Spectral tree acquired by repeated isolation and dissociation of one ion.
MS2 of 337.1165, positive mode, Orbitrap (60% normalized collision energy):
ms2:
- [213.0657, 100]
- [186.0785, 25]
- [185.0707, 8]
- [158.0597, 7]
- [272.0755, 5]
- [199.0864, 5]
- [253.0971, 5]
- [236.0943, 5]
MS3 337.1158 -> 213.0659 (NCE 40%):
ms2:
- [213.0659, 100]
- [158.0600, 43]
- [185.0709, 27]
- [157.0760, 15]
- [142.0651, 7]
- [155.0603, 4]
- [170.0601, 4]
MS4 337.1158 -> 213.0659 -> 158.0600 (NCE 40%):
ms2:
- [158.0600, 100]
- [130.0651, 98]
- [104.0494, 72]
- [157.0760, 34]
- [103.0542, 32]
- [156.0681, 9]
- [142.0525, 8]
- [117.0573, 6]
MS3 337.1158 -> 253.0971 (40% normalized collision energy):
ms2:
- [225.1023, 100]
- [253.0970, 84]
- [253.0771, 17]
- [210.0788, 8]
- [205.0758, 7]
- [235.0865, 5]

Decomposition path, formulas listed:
C17H16F3N2O2+ -(C5H7F3)-> C12H9N2O2+ -(C2HNO)-> C10H8NO+
C17H16F3N2O2+ -(C2H3F3)-> C15H13N2O2+
1. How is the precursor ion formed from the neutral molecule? [M+H]+
2. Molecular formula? C17H15F3N2O2
3. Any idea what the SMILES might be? COc1ccc(-c2cccnc2)cc1NC(=O)C1(C(F)(F)F)CC1
